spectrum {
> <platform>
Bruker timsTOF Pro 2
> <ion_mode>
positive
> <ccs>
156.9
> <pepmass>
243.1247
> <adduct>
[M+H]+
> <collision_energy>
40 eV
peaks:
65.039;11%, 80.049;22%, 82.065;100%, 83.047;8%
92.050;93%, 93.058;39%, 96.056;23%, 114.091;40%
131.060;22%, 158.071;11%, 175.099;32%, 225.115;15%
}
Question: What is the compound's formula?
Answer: C13H14N4O
Question: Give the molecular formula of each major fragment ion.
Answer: 175.099 C9H11N4+; 96.056 C4H6N3+; 93.058 C6H7N+; 92.050 C6H6N+; 80.049 C5H6N+
Question: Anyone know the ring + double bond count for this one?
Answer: 9
Question: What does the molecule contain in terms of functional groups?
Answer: amide, pyridine, pyrazole
Question: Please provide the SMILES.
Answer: O=C(Nc1ccn(Cc2ccncc2)n1)C1CC1
